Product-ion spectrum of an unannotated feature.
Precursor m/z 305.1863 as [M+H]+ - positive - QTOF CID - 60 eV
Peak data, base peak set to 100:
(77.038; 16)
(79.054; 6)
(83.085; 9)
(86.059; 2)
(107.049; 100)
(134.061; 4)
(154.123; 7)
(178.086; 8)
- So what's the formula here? C17H24N2O3
- Can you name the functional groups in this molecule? amide; phenol; benzene ring
- Any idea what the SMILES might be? O=C(Cc1cccc(O)c1)NCCNC(=O)CC1CCCC1
